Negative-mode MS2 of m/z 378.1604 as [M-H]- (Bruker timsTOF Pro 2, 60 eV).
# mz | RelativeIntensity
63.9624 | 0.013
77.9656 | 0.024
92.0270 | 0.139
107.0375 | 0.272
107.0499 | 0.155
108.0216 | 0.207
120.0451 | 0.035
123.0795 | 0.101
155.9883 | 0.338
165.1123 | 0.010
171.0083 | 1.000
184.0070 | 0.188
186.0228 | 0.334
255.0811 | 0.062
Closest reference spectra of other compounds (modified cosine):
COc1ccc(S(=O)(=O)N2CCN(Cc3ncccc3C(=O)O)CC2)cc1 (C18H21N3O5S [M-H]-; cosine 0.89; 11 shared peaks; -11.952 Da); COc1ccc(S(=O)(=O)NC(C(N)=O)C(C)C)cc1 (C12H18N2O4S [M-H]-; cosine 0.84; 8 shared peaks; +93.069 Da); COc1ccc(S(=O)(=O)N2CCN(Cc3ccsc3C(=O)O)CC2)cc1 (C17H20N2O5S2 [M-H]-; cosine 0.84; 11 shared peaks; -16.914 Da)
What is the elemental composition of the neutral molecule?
C17H25N5O3S
Write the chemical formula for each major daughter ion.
255.0811 C11H15N2O3S-; 186.0228 C7H8NO3S-; 184.0070 C7H6NO3S-; 107.0499 C7H7O-; 107.0375 C4H3N4-; 92.0270 C4H2N3-
Structure, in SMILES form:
COc1ccc(S(=O)(=O)N2CCN(Cc3n[nH]c(C(C)C)n3)CC2)cc1
Compound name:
1-(4-methoxybenzenesulfonyl)-4-{[5-(propan-2-yl)-1H-1,2,4-triazol-3-yl]methyl}piperazine
